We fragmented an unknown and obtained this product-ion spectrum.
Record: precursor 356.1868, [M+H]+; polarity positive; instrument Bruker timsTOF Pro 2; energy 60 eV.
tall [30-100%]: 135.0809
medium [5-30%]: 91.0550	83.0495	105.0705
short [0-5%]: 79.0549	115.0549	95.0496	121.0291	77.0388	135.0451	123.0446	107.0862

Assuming [M+H]+, subtracting the adduct gives 356.1868 - 1.0073 = 355.1795 Da for the neutral.
Neutral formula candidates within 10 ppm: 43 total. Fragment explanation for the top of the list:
C18H26FNO5 +0.1 ppm, 100%
C14H25N7O2S +1.3 ppm, 100%
C21H25NO4 +3.3 ppm, 100%
C16H26ClN5O2 +5.7 ppm, 100%
Equal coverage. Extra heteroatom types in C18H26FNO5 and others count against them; C21H25NO4 stands (+3.3 ppm, RDBE 10).
The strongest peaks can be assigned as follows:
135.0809 C9H11O+, loss of C12H15NO3
115.0549 C9H7+, loss of C12H19NO4
105.0705 C8H9+, loss of C13H17NO4
91.0550 C7H7+, loss of C14H19NO4; benzyl/tropylium
83.0495 C5H7O+, loss of C16H19NO3
79.0549 C6H7+, loss of C15H19NO4
Interpreted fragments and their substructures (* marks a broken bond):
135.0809 *Cc1cc(C)c(O)c(C)c1
115.0549 *Cc1cc(C)c(*)c(C)c1
105.0705 *c1cc(C)c(*)c(C)c1
83.0495 *CC1CCCO1
Taken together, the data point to N-[(4-hydroxy-3,5-dimethylphenyl)methyl]-2-[(oxolan-2-yl)methoxy]benzamide (C21H25NO4; Cc1cc(CNC(=O)c2ccccc2OCC2CCCO2)cc(C)c1O).
